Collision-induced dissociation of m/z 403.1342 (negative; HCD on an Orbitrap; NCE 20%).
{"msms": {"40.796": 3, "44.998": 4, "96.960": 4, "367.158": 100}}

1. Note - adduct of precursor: [M+Cl]-
2. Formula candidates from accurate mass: C20H21FN4O2 (-0.2 ppm), C17H25ClF4N2 (+1.5 ppm), C21H25N2O2P (-1.5 ppm), C15H22ClFN8 (+2.2 ppm); 36 CHNOPSFCl formulas within 5 ppm
3. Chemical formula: C20H21FN4O2
4. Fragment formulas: 367.158 C20H20FN4O2-
5. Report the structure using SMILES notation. [nH]1nc(C2CCCN(C(=O)c3oc4ccc(F)cc4c3C)C2)nc1C1CC1
